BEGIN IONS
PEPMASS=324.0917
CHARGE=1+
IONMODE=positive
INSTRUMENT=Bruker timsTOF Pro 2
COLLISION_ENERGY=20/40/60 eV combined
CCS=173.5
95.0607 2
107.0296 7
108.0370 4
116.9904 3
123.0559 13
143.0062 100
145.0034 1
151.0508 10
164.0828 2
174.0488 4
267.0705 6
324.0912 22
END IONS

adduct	[M+H]+
formula	C15H15ClFN3O2
smiles	Cc1nc(C(=O)N(C)Cc2ccc(Cl)c(F)c2)c(=O)[nH]c1C
